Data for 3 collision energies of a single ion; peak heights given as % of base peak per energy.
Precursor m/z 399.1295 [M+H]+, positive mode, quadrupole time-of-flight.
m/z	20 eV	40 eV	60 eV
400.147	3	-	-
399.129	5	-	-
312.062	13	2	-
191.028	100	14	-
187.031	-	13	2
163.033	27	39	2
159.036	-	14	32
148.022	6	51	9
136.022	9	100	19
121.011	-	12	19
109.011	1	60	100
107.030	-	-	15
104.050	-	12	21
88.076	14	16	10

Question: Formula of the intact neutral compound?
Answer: C20H19FN4O2S
Question: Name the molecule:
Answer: 2-(4-fluorophenyl)-5-{[2-(morpholin-4-yl)-2-(thiophen-2-yl)ethyl]amino}-1,3-oxazole-4-carbonitrile
Question: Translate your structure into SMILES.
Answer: N#Cc1nc(-c2ccc(F)cc2)oc1NCC(c1cccs1)N1CCOCC1
